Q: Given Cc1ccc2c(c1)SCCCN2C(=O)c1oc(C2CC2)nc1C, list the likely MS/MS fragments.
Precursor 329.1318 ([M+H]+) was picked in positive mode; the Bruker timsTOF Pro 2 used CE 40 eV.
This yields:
mz,intensity
94.066,240
119.050,205
122.061,270
150.038,556
150.056,179
160.077,235
164.017,232
164.054,161
178.070,172
180.085,161
186.093,223
205.080,218
220.079,541
244.080,168
261.106,138
329.133,999
CCS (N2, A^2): 174.7
